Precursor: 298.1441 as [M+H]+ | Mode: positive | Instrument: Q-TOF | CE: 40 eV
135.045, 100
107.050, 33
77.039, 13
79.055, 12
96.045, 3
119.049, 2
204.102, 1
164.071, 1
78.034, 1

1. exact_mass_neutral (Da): 297.1365
2. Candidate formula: C18H19NO3
3. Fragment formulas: 135.045 C8H7O2+; 107.050 C7H7O+; 79.055 C6H7+; 77.039 C6H5+
4. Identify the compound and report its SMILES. Cc1ccc(C(=O)N2CCC(Oc3ccccc3)C2)cc1O
